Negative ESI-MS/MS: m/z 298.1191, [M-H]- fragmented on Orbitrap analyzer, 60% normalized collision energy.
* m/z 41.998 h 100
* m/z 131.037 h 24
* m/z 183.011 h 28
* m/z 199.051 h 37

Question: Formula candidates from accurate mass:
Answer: C10H18N7O2P (+1.4 ppm), C16H17N3O3 (-2.1 ppm), C11H17F4N3O2 (+2.3 ppm), C9H17N9OS (-4.3 ppm); 15 CHNOPSFCl formulas within 5 ppm
Question: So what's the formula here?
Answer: C16H17N3O3
Question: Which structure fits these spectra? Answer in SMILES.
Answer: Cc1noc(-c2ccccc2)c1NC(=O)C1CCNC(=O)C1
